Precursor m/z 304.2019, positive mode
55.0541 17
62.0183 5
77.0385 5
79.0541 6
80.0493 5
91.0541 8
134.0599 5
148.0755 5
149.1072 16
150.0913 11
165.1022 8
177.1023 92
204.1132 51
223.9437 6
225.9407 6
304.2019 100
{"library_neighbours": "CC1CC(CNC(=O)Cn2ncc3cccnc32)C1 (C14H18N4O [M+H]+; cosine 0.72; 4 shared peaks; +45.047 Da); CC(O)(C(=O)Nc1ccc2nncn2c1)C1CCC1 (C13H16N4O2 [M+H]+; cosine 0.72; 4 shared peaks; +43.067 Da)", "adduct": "[M+H-H2O]+", "candidate_formulas": "C17H27N3O3 (-0.2 ppm), C15H29F2N3S (+0.5 ppm), C12H28ClN7O (+2.5 ppm), C14H28FN3O4 (-3.7 ppm), C10H24FN9O2 (+4.6 ppm); 7 CHNOPSFCl formulas within 5 ppm", "formula": "C17H27N3O3", "groups": "amide; alcohol", "smiles": "C(C)C(C)C(CO)NC(=O)Cn1nc2c(cc1=O)CCCCC2", "instrument": "Orbitrap ID-X, MSn scans merged into one pseudo-MS2", "collision_energy": "stepped or merged NCE 20/40/45/60"}
